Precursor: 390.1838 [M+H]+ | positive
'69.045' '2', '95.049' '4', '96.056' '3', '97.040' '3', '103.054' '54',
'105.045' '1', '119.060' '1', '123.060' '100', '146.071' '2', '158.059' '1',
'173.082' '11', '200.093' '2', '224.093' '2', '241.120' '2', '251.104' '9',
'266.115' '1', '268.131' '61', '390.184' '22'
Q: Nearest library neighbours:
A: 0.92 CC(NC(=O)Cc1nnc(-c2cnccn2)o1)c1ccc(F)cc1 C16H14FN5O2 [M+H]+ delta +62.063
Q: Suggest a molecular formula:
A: C21H20FN7
Q: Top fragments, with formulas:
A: 268.131 C13H14N7+; 251.104 C13H11N6+; 173.082 C9H9N4+; 123.060 C8H8F+; 103.054 C8H7+
Q: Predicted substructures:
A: benzene ring, pyridine, pyrazole, aryl fluoride
Q: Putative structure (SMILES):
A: CC(Nc1cc(-c2cnn(C)c2)cc(Nc2cnccn2)n1)c1ccc(F)cc1
Q: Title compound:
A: ilginatinib
Q: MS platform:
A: Orbitrap ID-X
Q: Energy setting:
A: NCE 20/30/60 merged
